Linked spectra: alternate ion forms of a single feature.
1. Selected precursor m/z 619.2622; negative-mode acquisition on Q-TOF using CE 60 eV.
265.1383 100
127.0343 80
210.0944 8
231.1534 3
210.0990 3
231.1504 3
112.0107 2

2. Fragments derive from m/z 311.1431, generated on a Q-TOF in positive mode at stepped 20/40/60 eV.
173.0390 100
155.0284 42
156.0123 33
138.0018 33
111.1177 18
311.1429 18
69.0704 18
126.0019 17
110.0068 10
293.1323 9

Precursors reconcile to 310.1347 from 619.2622 as [2M-H]-, 310.1358 from 311.1431 as [M+H]+.
Molecular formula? C15H22N2O3S. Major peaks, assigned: from the [M+H]+ precursor, 156.0123 C6H6NO2S+; 155.0284 C6H7N2OS+; 138.0018 C6H4NOS+; 111.1177 C8H15+; 69.0704 C5H9+. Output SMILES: Cc1sc(CNC(=O)CC2CCCC(C)C2)nc1C(=O)O. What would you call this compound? 5-methyl-2-{[2-(3-methylcyclohexyl)acetamido]methyl}-1,3-thiazole-4-carboxylic acid.
